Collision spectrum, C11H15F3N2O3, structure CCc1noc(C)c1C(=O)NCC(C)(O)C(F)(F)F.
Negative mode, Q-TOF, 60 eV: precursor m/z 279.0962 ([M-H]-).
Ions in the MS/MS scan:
m/z           интенсивность отнесение
65.998        100
68.995        72            CF3-
82.030        30            C4H4NO-
83.014        30
96.045        29            C5H6NO-
108.032       35            C5H4N2O-
123.057       27            C6H7N2O-
137.035       50            C6H5N2O2-
